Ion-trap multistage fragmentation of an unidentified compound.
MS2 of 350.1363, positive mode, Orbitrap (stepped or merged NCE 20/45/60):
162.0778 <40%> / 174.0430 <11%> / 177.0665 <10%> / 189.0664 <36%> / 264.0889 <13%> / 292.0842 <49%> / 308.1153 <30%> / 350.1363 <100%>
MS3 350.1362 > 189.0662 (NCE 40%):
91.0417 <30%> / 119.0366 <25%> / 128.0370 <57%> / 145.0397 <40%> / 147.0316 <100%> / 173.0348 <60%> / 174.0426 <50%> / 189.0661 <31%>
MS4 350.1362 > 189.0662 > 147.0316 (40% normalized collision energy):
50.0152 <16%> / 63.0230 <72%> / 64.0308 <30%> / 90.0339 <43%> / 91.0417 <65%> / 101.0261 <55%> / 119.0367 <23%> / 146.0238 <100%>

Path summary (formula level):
C17H16N7O2+ -(C7H7N5)-> C10H9N2O2+ -(C2H4N)-> C8H5NO2+
- Which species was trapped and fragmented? [M+H]+
- Molecular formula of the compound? C17H15N7O2
- Propose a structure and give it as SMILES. COc1cc2ncnc(-n3nc(-c4ccccn4)nc3N)c2cc1OC
